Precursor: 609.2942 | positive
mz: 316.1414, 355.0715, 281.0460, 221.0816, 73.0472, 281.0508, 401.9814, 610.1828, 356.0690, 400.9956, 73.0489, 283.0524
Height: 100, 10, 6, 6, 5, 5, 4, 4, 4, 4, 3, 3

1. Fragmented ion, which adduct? [2M+Na]+
2. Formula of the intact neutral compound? C18H19N3O
3. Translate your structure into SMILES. Cc1cc(C)cc(NC(C)C(=O)Nc2cccc(C#N)c2)c1
4. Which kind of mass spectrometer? Bruker timsTOF Pro 2
5. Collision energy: stepped 20/40/60 eV
6. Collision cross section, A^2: 228.9
